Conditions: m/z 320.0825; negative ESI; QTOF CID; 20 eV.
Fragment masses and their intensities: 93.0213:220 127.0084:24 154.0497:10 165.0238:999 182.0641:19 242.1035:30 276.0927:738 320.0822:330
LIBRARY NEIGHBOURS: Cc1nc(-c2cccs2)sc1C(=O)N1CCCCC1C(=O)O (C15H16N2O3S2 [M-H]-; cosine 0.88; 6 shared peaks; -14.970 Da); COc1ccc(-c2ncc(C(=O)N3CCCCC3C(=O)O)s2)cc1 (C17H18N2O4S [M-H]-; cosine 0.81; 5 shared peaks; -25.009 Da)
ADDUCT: [M-H]-
CANDIDATE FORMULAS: C12H23Cl2F2NS (+0.4 ppm), C13H15N5O3S (+0.7 ppm), C7H18Cl2FN7O2 (+4.6 ppm); 63 CHNOPSFCl formulas within 10 ppm
FORMULA: C13H15N5O3S
SMILES: Cc1nc(-c2nnc[nH]2)sc1C(=O)N1CCCCC1C(=O)O
